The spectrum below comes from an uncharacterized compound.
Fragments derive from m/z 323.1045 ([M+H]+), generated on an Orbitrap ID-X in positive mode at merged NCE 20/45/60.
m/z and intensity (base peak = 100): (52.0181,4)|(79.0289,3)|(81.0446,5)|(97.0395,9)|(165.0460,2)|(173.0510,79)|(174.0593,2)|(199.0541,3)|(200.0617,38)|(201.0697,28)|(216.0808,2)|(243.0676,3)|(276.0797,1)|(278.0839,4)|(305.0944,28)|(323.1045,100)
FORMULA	C16H11FN6O
GROUPS	amide, aniline nitrogen, benzene ring, aryl fluoride
SMILES	O=C(NNc1nc2cc(F)ccc2n2cccc12)c1cnccn1
